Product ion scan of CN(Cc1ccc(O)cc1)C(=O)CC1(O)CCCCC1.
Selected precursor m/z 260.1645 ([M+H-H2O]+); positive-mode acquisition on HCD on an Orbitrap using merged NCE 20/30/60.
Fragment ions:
55.0540 8
58.0285 9
79.0539 5
81.0696 9
95.0488 8
97.1010 9
107.0489 100
154.1226 76
166.1229 8
260.1651 12
